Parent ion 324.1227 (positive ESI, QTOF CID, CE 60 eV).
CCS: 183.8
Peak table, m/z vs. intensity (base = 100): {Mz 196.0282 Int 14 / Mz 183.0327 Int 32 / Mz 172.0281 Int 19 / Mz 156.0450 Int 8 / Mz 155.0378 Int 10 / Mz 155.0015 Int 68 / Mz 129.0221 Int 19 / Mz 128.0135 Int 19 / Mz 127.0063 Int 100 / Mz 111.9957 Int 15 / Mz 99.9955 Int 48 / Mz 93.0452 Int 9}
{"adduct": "[M+H]+", "formula": "C14H18ClN5O2", "smiles": "CCNc1ncc(C(=O)NC(C)(C)c2noc(C)n2)cc1Cl"}
